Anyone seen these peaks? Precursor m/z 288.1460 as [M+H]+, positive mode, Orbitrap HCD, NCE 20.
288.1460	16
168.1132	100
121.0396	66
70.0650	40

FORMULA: C14H17N5O2
PRECURSOR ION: C14H18N5O2+
FRAGMENTS: 168.1132 C8H14N3O+, 121.0396 C6H5N2O+, 70.0650 C4H8N+
DIAGNOSTIC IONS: 70.0650 = pyrrolinium (proline/pyrrolidine immonium)
SMILES: CCc1nc(C2CCCN2C(=O)Nc2ccncc2)no1
